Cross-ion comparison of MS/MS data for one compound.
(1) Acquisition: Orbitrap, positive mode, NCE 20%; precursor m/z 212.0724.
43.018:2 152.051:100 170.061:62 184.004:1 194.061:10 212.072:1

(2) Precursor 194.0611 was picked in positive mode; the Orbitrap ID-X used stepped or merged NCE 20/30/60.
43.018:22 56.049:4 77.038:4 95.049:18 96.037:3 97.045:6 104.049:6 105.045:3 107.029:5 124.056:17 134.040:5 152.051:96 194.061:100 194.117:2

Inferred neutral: 211.0651 from 212.0724 as [M+H]+, 211.0644 from 194.0611 as [M+H-H2O]+
{"formula": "C10H10FNO3", "fragments": "from the [M+H]+ precursor, 194.061 C10H9FNO2+; 170.061 C8H9FNO2+; 152.051 C8H7FNO+", "smiles": "CC(=O)N(C)c1c(F)cccc1C(=O)O"}
